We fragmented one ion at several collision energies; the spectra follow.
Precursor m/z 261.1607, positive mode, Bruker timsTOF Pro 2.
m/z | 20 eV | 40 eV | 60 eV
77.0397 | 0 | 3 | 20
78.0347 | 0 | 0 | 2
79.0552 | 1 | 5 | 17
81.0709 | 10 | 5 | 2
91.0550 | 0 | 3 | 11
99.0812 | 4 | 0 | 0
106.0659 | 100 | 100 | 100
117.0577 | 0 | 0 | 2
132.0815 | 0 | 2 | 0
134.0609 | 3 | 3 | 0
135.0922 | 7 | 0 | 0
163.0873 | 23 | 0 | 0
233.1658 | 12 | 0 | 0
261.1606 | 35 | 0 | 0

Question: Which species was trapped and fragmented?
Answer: [M+H]+
Question: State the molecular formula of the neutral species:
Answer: C15H20N2O2
Question: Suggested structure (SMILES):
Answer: CC1CC(N2CC(=O)Nc3ccccc3C2)CCO1
